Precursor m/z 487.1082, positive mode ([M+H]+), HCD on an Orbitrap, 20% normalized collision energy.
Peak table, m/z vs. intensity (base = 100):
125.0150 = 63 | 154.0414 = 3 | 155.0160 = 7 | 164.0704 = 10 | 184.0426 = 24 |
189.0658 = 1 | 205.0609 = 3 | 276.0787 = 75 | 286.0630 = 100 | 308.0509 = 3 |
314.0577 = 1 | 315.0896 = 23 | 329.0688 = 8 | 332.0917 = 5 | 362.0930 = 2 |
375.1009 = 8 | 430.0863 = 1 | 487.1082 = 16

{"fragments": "375.1009 C18H19N2O5S+, 329.0688 C17H14ClN2O3+, 315.0896 C17H16ClN2O2+, 286.0630 C16H13ClNO2+, 184.0426 C8H10NO2S+, 164.0704 C9H10NO2+, 155.0160 C7H7O2S+, 125.0150 C7H6Cl+", "formula": "C24H23ClN2O5S", "groups": "amide, sulfonamide, benzene ring, aryl chloride", "smiles": "Cc1ccc(S(=O)(=O)N(CC(=O)Nc2ccc3c(c2)OCCO3)Cc2ccc(Cl)cc2)cc1"}
